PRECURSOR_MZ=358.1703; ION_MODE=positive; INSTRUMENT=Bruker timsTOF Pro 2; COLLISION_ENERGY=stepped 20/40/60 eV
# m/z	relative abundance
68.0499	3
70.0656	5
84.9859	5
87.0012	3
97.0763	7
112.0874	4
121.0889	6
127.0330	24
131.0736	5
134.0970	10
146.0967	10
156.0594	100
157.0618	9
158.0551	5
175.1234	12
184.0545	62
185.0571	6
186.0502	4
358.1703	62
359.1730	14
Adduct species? [M+H]+. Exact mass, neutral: 357.1623. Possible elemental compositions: C15H24FN5O2S (-1.3 ppm), C18H23N5OS (+1.9 ppm), C12H28ClN5O3S (+8.1 ppm), C15H24ClF4N3 (+9.9 ppm); 52 CHNOPSFCl formulas within 10 ppm. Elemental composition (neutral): C18H23N5OS. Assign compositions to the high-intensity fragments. 184.0545 C7H10N3OS+, 175.1234 C11H15N2+, 156.0594 C6H10N3S+, 134.0970 C9H12N+, 127.0330 C5H7N2S+. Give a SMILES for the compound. CCCc1nnc(SCC(=O)N(CCC#N)c2cc(C)cc(C)c2)[nH]1.
